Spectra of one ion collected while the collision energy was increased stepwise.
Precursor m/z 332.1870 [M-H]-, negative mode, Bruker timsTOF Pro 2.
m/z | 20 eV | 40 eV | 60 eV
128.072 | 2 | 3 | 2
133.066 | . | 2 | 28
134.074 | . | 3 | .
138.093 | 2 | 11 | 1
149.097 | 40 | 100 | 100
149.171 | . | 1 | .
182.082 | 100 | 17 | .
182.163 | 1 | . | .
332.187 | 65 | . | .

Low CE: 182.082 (C9H12NO3-) most intense. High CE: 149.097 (C10H13O-) most intense.
{"formula": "C19H27NO4", "smiles": "CC(C)(C)c1ccc(OCCC(=O)N2CCC(C(=O)O)CC2)cc1", "name": "1-[3-(4-tert-butylphenoxy)propanoyl]piperidine-4-carboxylic acid"}
